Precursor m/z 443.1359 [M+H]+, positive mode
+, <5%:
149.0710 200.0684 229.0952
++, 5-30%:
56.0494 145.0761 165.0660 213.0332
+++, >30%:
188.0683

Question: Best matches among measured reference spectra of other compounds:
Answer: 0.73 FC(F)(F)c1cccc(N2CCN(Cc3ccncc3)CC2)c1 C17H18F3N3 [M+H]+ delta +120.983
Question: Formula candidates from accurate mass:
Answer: C19H21F3N4O3S (-0.1 ppm), C15H26F4O8S (+0.4 ppm), C22H26ClF2O3P (+2.3 ppm); 139 CHNOPSFCl formulas within 5 ppm
Question: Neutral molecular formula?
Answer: C19H21F3N4O3S
Question: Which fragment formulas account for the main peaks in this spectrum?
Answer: 229.0952 C11H12F3N2+, 188.0683 C9H9F3N+, 56.0494 C3H6N+
Question: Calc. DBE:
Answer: 10
Question: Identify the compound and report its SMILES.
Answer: O=C1NCCCn2cc(S(=O)(=O)N3CCN(c4cccc(C(F)(F)F)c4)CC3)cc21
Question: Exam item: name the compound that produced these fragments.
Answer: 8-({4-[3-(TRIFLUOROMETHYL)PHENYL]PIPERAZIN-1-YL}SULFONYL)-1H,2H,3H,4H,5H-PYRROLO[1,2-A][1,4]DIAZEPIN-1-ONE
Question: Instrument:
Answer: Orbitrap ID-X
Question: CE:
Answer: 60% (normalized)
